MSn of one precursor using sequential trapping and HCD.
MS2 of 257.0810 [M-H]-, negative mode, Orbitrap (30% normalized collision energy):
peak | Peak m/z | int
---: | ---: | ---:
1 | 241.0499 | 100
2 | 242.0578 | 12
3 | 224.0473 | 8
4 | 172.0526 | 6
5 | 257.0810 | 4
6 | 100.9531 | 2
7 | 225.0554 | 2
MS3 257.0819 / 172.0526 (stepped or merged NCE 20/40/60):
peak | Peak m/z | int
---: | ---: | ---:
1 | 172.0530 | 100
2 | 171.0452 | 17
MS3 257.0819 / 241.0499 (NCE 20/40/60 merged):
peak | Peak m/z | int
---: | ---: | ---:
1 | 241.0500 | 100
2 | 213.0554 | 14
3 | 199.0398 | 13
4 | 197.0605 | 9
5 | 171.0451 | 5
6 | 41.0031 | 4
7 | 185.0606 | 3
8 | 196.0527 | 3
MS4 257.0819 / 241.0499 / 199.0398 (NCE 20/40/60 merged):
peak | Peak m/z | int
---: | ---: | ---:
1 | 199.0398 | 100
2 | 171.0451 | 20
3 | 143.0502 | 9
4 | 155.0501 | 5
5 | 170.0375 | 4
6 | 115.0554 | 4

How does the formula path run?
C15H13O4-, minus CH4 gives C14H9O4-, minus C2H2O gives C12H7O3-
Formula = C15H14O4
Smiles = c1c(C=Cc2cc(O)cc(O)c2)ccc(OC)c1O
Name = Rhapontigenin
